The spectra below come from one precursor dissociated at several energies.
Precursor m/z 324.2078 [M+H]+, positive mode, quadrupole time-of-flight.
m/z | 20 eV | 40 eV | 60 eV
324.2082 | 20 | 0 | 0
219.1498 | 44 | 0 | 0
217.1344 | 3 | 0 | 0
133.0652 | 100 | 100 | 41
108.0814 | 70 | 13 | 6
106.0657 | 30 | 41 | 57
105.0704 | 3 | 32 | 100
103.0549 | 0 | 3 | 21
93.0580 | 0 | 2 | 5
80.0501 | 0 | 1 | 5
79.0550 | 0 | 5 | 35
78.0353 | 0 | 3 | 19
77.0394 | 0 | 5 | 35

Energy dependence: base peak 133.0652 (C9H9O+) at low CE -> 105.0704 (C8H9+) at high CE.
FRAGMENTS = 219.1498 C13H19N2O+, 133.0652 C9H9O+, 108.0814 C7H10N+, 106.0657 C7H8N+, 105.0704 C8H9+, 103.0549 C8H7+, 79.0550 C6H7+, 78.0353 C5H4N+
FORMULA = C20H25N3O
NAME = 1-(3,4-dimethylbenzoyl)-4-[1-(pyridin-3-yl)ethyl]piperazine
SMILES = Cc1cc(C(=O)N2CCN(C(C)c3cccnc3)CC2)ccc1C
